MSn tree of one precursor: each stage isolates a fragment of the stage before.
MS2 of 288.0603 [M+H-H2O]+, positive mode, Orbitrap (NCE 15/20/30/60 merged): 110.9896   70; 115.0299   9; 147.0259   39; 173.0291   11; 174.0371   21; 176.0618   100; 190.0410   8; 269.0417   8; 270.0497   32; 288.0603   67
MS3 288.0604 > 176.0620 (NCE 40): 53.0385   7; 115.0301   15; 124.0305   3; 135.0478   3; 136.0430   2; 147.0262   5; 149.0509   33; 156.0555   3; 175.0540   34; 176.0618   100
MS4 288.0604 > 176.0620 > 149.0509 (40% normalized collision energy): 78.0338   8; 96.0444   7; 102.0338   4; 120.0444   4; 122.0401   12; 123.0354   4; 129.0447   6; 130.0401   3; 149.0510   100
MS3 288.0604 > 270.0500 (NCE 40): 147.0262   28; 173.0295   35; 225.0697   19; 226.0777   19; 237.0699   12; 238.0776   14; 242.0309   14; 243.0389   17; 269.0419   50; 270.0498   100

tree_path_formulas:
C14H11FN3OS+ -(C5H4OS)-> C9H7FN3+ -(CHN)-> C8H6FN2+
C14H11FN3OS+ -(H2O)-> C14H9FN3S+
Molecular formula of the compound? C14H12FN3O2S. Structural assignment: OC(CNc1ncc(F)cn1)c1ccc(-c2cccs2)o1.
